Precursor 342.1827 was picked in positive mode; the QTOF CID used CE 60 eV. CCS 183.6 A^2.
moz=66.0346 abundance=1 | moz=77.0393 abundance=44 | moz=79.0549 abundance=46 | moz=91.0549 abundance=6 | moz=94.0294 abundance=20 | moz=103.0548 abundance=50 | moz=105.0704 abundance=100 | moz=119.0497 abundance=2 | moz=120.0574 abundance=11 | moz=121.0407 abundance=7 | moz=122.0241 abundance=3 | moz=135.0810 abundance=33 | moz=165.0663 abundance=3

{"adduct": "[M+H]+", "formula": "C19H23N3O3", "diagnostic_ions": "91.0549 = benzyl/tropylium, 77.0393 = phenyl", "rdbe": "10", "name": "6-{4-[1-(2-methoxyphenyl)ethyl]piperazine-1-carbonyl}-1,2-dihydropyridin-2-one", "smiles": "COc1ccccc1C(C)N1CCN(C(=O)c2cccc(=O)[nH]2)CC1"}
